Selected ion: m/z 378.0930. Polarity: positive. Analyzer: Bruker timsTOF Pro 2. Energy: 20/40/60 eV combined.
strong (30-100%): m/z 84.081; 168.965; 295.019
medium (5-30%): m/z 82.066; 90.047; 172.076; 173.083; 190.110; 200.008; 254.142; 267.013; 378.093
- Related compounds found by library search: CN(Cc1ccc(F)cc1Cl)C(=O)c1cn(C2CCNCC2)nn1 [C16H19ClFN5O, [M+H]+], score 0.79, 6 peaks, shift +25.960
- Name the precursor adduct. [M+H]+
- Composition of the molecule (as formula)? C16H20BrN5O
- Annotated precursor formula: C16H21BrN5O+
- Write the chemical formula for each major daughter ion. 295.019 C11H12BrN4O+, 254.142 C14H16N5+, 200.008 C8H11BrN+, 168.965 C7H6Br+, 84.081 C5H10N+
- Candidate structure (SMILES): CN(Cc1ccccc1Br)C(=O)c1cn(C2CCNCC2)nn1
- Common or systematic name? N-[(2-bromophenyl)methyl]-N-methyl-1-(piperidin-4-yl)-1H-1,2,3-triazole-4-carboxamide
